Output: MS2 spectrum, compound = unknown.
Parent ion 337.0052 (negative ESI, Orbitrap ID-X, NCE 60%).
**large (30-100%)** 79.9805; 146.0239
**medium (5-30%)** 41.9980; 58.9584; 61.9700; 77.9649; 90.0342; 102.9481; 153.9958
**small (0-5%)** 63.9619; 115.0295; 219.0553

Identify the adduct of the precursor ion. [M-H]-. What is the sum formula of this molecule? C14H11ClN2O4S. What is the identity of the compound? chlorthalidone. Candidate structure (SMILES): NS(=O)(=O)c1cc(C2(O)NC(=O)c3ccccc32)ccc1Cl.
